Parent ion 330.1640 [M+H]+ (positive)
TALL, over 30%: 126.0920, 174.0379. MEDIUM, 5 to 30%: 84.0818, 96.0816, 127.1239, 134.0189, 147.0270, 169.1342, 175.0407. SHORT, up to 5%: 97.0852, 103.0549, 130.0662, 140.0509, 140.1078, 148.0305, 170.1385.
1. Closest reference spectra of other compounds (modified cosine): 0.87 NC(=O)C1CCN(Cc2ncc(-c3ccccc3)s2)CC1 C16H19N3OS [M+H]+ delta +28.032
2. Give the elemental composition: C18H23N3OS
3. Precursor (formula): C18H24N3OS+
4. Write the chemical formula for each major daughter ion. 174.0379 C10H8NS+; 169.1342 C9H17N2O+; 140.1078 C8H14NO+; 127.1239 C7H15N2+; 126.0920 C7H12NO+; 96.0816 C6H10N+; 84.0818 C5H10N+
5. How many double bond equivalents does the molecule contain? 9
6. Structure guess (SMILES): CC(=O)N(C)C1CCN(Cc2ncc(-c3ccccc3)s2)CC1
7. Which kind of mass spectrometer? Bruker timsTOF Pro 2
8. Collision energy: 40 eV
9. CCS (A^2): 182.7
